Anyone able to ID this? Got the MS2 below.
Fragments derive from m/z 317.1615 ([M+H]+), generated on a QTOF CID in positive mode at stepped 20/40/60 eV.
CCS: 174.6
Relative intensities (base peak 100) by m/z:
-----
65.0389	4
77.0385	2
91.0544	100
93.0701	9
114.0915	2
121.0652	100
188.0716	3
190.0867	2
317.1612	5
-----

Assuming [M+H]+, subtracting the adduct gives 317.1615 - 1.0073 = 316.1542 Da for the neutral.
Of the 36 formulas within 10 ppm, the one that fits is C16H20N4O3 (+2.2 ppm, RDBE 9).
My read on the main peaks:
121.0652 C8H9O+, loss of C8H12N4O2
93.0701 C7H9+, loss of C9H12N4O3
91.0544 C7H7+, loss of C9H14N4O3; benzyl/tropylium
65.0389 C5H5+, loss of C11H16N4O3
Bond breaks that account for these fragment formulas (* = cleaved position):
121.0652 *Cc1ccccc1OC
93.0701 *Cc1ccccc1*
91.0544 *Cc1ccccc1*
Result: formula C16H20N4O3, SMILES COc1ccccc1Cn1cc(C(=O)N2CCC(OC)C2)nn1
